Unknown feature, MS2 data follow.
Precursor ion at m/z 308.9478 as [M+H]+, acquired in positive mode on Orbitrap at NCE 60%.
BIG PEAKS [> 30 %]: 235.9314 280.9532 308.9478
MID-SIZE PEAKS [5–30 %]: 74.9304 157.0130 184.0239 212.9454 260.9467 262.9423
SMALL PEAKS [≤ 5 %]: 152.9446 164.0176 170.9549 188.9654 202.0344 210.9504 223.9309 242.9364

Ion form [M+H]+; neutral M computed as 308.9478 - 1.0073 = 307.9405.
Elemental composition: C9H4BrF3N2O2, -1.0 ppm, RDBE 7.
Assign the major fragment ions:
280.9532 C8H5BrF3N2O+, loss of carbon monoxide (CO)
262.9423 C8H3BrF3N2+, loss of formic acid (or H2O + CO) (CH2O2)
260.9467 C8H4BrF2N2O+, loss of CHFO
184.0239 C8H3F3N2+, loss of CH2BrO2
164.0176 C8H2F2N2+, loss of CH3BrFO2
Putative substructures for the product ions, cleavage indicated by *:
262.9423 *c1cn2cc(Br)cc(C(F)(F)F)c2n1
184.0239 *c1cc(C(F)(F)F)c2nc(*)cn2c1
Result: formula C9H4BrF3N2O2, SMILES O=C(O)c1cn2cc(Br)cc(C(F)(F)F)c2n1
